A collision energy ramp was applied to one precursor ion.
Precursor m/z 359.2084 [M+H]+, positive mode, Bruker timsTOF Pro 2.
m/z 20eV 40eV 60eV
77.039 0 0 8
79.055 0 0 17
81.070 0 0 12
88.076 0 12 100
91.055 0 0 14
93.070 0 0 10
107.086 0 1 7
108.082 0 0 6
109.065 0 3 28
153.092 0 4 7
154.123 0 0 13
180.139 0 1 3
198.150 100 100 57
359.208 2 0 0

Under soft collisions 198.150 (C11H20NO2+) leads; under hard collisions 88.076 (C4H10NO+) leads.
1. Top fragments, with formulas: 198.150 C11H20NO2+, 154.123 C9H16NO+, 109.065 C7H9O+, 93.070 C7H9+, 91.055 C7H7+, 88.076 C4H10NO+, 81.070 C6H9+, 79.055 C6H7+
2. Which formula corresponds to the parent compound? C19H26N4O3
3. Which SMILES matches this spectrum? Cc1ccnc(-c2noc(CN3CC4(CCOCC4)CCC3CO)n2)c1
